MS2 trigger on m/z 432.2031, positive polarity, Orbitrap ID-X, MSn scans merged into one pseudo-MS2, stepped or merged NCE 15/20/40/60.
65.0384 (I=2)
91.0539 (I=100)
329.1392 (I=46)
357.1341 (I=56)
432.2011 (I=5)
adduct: [M+H]+
candidate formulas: C23H33Cl2F2N (0.0 ppm), C24H25N5O3 (+0.2 ppm), C18H26N9O2P (+2.6 ppm), C10H27F5N9O2P (+3.0 ppm); 59 CHNOPSFCl formulas within 5 ppm
formula: C24H25N5O3
diagnostic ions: 91.0539 = benzyl/tropylium
groups: amide, methoxy, benzene ring, pyrimidine
smiles: c1ccc(Cn2c(C)c(CC(=O)NCCOC)c(=O)n3nc(-c4ccccc4)nc23)cc1
name: 2-{4-BENZYL-5-METHYL-7-OXO-2-PHENYL-4H,7H-[1,2,4]TRIAZOLO[1,5-A]PYRIMIDIN-6-YL}-N-(2-METHOXYETHYL)ACETAMIDE
